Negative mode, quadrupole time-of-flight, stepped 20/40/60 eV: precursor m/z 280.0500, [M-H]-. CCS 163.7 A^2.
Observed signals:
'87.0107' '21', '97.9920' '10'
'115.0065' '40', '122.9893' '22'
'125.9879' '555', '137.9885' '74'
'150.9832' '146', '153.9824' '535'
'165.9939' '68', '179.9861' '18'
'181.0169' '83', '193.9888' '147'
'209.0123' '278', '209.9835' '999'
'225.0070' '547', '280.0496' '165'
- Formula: C12H12ClN3O3
- Elucidated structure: CCc1nonc1NC(=O)c1ccc(OC)c(Cl)c1
- Annotated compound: 3-chloro-N-(4-ethyl-1,2,5-oxadiazol-3-yl)-4-methoxybenzamide
